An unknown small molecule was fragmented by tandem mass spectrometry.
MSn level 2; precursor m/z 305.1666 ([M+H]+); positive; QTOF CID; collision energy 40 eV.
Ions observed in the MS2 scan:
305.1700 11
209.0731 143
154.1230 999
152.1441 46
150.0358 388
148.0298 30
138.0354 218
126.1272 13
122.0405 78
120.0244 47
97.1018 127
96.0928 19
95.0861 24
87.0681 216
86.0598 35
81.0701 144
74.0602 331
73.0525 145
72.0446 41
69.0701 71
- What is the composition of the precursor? C17H22FN2O2+
- Base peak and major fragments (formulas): 154.1230 C9H16NO+, 150.0358 C8H5FNO+, 138.0354 C7H5FNO+, 87.0681 C4H9NO+, 74.0602 C3H8NO+
- m/z 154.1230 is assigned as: C9H16NO+
- Lost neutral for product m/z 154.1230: C8H6FNO
- Molecular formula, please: C17H21FN2O2
- Annotated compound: 2-(4-cyano-3-fluorophenoxy)-N-(cyclohexylmethyl)-N-methylacetamide
- Putative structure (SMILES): CN(CC1CCCCC1)C(=O)COc1ccc(C#N)c(F)c1
